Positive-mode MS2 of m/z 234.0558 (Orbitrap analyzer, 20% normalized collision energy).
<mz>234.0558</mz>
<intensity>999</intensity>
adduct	[M+H]+
formula	C12H8FNO3
